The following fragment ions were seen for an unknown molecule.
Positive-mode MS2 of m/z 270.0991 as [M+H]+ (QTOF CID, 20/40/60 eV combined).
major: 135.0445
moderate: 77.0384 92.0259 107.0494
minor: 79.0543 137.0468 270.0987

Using [M+H]+, the arithmetic 270.0991 - 1.0073 gives 269.0918 Da for M.
Formula: C13H11N5O2, +2.0 ppm, RDBE 11 (one of 19 candidates at 10 ppm).
Breaking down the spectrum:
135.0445 C8H7O2+, loss of C5H5N5; methylenedioxybenzyl or methoxybenzoyl
107.0494 C7H7O+, loss of C6H5N5O
77.0384 C6H5+, loss of C7H7N5O2; phenyl
Assigned: 4-methoxy-N-{[1,2,4]triazolo[1,5-a]pyrimidin-7-yl}benzamide / C13H11N5O2 / c1cc(C(=O)Nc2ccnc3ncnn23)ccc1OC
Some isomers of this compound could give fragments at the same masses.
